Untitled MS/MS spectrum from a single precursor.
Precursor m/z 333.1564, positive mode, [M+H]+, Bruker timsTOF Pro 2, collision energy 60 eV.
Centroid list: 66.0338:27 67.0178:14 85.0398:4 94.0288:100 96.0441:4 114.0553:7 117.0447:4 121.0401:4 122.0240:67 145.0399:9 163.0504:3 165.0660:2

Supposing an [M+H]+ ion, M works out to 333.1564 - 1.0073 = 332.1491 Da.
Within 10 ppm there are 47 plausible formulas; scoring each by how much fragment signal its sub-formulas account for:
C16H20N4O4 +2.0 ppm, 100%
C10H21N8O3P +5.1 ppm, 96%
C14H17FN8O -5.5 ppm, 100%
C16H21ClN6 -7.5 ppm, 97%
C15H23F2N2O2P +7.8 ppm, 96%
Same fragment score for C16H20N4O4 and C14H17FN8O; reported formula C16H20N4O4 (error +2.0 ppm, RDBE 9).
Assign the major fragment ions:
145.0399 C8H5N2O+, loss of C8H16N2O3
122.0240 C6H4NO2+, loss of C10H17N3O2
94.0288 C5H4NO+, loss of C11H17N3O3
67.0178 C4H3O+, loss of C12H18N4O3
66.0338 C4H4N+, loss of C12H17N3O4
Substructures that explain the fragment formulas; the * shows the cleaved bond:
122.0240 *Oc1cc(C(*)=O)ccn1
94.0288 *Oc1cc(*)ccn1
With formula C16H20N4O4, the structure that explains the spectrum is Cc1nnc(C2CN(C(=O)c3ccnc(OC(C)C)c3)CCO2)o1.
